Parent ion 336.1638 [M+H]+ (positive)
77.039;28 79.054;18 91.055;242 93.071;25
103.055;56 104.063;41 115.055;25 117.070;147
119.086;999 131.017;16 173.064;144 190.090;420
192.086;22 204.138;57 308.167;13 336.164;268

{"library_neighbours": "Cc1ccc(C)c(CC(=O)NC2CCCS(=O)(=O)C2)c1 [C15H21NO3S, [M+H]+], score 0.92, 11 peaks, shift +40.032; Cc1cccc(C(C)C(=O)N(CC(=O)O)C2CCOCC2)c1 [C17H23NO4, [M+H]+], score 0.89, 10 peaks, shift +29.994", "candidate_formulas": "C16H19F2N5O (+2.3 ppm), C18H25NO3S (+3.0 ppm), C14H25NO8 (-4.5 ppm); 34 CHNOPSFCl formulas within 10 ppm", "formula": "C18H25NO3S", "precursor_ion": "C18H26NO3S+", "fragments": "204.138 C13H18NO+; 190.090 C8H16NO2S+; 173.064 C8H13O2S+; 119.086 C9H11+; 117.070 C9H9+; 104.063 C8H8+; 103.055 C8H7+; 91.055 C7H7+", "groups": "amide; sulfone; benzene ring", "smiles": "CCc1ccccc1CC(=O)N1CCCS(=O)(=O)CC1C1CC1", "name": "3-cyclopropyl-4-[2-(2-ethylphenyl)acetyl]-1lambda6,4-thiazepane-1,1-dione", "instrument": "Bruker timsTOF Pro 2", "collision_energy": "stepped 20/40/60 eV", "ccs": "176.9"}
